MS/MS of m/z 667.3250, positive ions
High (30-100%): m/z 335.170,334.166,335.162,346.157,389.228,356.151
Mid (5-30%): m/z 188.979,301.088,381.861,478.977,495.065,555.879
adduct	[2M+H]+
formula	C16H20FN5O2
rdbe	9
instrument	Bruker timsTOF Pro 2
collision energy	20 eV
ccs	236.5
